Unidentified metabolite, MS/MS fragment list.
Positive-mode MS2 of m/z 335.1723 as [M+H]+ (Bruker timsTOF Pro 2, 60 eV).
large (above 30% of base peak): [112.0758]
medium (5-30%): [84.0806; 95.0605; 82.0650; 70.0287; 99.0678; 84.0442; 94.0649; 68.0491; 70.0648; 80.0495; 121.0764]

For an [M+H]+ ion, the uncharged species has mass 335.1723 - 1.0073 = 334.1650 Da.
Accurate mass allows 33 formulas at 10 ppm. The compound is C16H22N4O4 (+2.7 ppm, 8 rings plus double bonds).
Fragment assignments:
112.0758 C6H10NO+, loss of C10H13N3O3
95.0605 C5H7N2+, loss of C11H16N2O4
94.0649 C6H8N+, loss of C10H15N3O4
84.0806 C5H10N+, loss of C11H13N3O4
84.0442 C4H6NO+, loss of C12H17N3O3
82.0650 C5H8N+, loss of C11H15N3O4
70.0287 C3H4NO+, loss of C13H19N3O3
Annotated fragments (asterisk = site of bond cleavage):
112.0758 *CN1CC(*)OC(C)C1
70.0287 *c1cc(*)on1
Confirmed: COCc1cc(CN2CC(C)OC(c3nc(C4CC4)no3)C2)no1 (C16H22N4O4).
